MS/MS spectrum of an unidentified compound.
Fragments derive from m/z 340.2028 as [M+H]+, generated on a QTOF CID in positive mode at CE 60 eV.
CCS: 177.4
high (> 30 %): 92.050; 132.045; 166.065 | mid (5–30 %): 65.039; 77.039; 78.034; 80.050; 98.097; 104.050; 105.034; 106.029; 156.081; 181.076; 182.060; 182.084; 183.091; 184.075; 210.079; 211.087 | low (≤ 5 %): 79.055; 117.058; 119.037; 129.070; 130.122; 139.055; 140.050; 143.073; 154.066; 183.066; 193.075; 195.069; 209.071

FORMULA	C20H25N3O2
SMILES	COCC1CCCN(C(=O)c2ccccc2NCc2cccnc2)C1
NAME	2-[3-(methoxymethyl)piperidine-1-carbonyl]-N-[(pyridin-3-yl)methyl]aniline
